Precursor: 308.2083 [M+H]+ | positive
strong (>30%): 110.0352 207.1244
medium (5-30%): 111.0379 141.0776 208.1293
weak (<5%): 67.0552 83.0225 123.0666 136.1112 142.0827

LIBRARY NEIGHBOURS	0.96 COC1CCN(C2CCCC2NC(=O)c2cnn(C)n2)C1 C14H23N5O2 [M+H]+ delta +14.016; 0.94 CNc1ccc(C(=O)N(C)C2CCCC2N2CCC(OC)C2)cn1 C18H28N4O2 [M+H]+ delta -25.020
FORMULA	C15H25N5O2
GROUPS	amide, methoxy, tertiary amine, pyrrolidine
SMILES	COC1CCN(C2CCCC2N(C)C(=O)c2cnn(C)n2)C1
INSTRUMENT	Bruker timsTOF Pro 2
COLLISION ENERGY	40 eV
CCS	172.7
